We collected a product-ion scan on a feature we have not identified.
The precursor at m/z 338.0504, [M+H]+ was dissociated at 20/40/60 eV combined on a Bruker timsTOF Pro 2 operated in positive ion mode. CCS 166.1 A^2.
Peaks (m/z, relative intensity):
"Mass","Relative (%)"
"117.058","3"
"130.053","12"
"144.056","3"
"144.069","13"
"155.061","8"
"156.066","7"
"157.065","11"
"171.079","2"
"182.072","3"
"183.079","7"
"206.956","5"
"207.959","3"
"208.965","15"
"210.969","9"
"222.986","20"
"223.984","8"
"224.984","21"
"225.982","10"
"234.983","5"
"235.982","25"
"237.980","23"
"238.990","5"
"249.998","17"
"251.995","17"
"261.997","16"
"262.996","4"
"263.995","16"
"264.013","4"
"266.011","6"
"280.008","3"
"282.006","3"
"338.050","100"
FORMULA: C14H16BrN3O2
SMILES: CC1COC(CO)CN1c1ncnc2ccc(Br)cc12
